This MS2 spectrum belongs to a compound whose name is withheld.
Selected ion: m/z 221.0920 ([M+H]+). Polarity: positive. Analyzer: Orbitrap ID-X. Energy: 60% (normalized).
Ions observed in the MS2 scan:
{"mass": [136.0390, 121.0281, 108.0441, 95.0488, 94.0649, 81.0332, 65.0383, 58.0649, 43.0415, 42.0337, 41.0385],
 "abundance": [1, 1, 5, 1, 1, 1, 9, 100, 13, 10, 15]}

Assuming [M+H]+, what neutral mass results? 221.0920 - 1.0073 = 220.0847 Da.
Note: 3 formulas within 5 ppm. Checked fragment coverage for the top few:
C11H12N2O3 -0.3 ppm, 100%
C9H14F2N2S +0.7 ppm, 94%
C6H13ClN6O +3.6 ppm, 97%
We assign C11H12N2O3, which fits the MS/MS peaks best (-0.3 ppm; RDBE = 7).
How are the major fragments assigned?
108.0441 C6H6NO+, loss of C5H7NO2
58.0649 C3H8N+, loss of C8H5NO3
43.0415 C2H5N+, loss of C9H8NO3
42.0337 C2H4N+, loss of C9H9NO3
41.0385 C3H5+, loss of C8H8N2O3
Everything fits c1cc(NC(=O)NC2CC2)ccc1C(=O)O, a C11H12N2O3 molecule.
